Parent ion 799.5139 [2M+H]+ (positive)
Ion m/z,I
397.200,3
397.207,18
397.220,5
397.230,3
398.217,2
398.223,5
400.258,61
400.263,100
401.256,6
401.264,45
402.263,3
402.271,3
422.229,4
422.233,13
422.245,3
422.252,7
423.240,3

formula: C23H33N3O3
smiles: O=C(C1CCCCC1)N1CCC(NC(=O)N(Cc2cccc(O)c2)C2CC2)CC1
instrument: Bruker timsTOF Pro 2
collision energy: 20 eV
ccs: 285.7
